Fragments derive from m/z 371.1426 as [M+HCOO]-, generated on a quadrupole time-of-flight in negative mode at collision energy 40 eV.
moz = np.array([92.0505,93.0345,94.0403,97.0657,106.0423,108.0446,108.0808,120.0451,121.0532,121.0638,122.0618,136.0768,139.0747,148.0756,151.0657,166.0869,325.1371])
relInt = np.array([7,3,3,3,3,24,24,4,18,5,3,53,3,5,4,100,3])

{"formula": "C16H20F2N2O3", "smiles": "Cc1cc(C2(C(=O)NC3CC4C(C3)C4(F)F)CCOCC2)on1", "name": "N-{6,6-difluorobicyclo[3.1.0]hexan-3-yl}-4-(3-methyl-1,2-oxazol-5-yl)oxane-4-carboxamide"}
